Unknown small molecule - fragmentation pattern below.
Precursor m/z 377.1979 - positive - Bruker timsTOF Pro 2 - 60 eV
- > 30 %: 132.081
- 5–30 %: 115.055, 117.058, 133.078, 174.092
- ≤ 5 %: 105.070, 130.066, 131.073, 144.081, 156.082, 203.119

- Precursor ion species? [M+H]+
- Top-ranked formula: C22H24N4O2
- Does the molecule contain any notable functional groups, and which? amide; tertiary amine; benzene ring
- What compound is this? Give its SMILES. c1cc(-c2noc(CN3CCc4c(cccc4NC(C)=O)C3)n2)ccc1CC
